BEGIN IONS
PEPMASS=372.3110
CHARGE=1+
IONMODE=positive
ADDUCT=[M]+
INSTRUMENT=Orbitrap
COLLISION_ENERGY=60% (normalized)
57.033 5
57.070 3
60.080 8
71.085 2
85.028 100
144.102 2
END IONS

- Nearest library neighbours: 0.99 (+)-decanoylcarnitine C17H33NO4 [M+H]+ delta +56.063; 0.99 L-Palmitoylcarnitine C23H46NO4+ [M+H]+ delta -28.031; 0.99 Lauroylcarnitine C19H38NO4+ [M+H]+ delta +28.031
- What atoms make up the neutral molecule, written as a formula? C21H42NO4+
- What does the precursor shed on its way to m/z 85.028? C17H37NO2
- Notable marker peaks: 85.028 = acylcarnitine marker; 60.080 = protonated trimethylamine; 57.070 = butyl cation
- Chemotaxonomic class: Organic nitrogen compounds > Organonitrogen compounds > Quaternary ammonium salts
- Natural-product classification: Fatty acids > Fatty esters > Fatty acyl carnitines
- What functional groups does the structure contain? carboxylic acid; ester; quaternary ammonium; long alkyl chain
- Top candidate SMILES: C(=O)(O)CC(C[N+](C)(C)C)OC(=O)CCCCCCCCCCCCC
- Name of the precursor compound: Tetradecanoylcarnitine
- Dominant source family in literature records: Hominidae
